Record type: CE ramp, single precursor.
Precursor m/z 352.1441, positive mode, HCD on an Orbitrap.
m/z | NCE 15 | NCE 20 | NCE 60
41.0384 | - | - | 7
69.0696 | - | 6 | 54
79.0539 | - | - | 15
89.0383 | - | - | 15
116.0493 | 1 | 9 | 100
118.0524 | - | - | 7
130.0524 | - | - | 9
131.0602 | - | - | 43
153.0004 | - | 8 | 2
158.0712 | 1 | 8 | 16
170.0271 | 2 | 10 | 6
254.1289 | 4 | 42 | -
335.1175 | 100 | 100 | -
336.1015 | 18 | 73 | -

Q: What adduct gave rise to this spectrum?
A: [M+NH4]+
Q: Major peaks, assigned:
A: 335.1175 C15H19N4O3S+; 254.1289 C15H16N3O+; 158.0712 C9H8N3+; 131.0602 C8H7N2+; 89.0383 C7H5+; 79.0539 C6H7+; 69.0696 C5H9+
Q: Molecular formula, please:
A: C15H18N4O3S
Q: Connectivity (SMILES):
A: C(#N)C(CC)(CC)c1nc(Cc2cccc(S(N)(=O)=O)c2)no1
